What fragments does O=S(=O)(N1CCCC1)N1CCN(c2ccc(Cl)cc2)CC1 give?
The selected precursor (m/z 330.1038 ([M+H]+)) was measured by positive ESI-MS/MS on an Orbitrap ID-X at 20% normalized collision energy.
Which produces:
large (>30%): [195.068, 259.030, 330.104]
medium (5-30%): [196.076, 190.086, 91.054]
small (<5%): [141.065, 154.042]
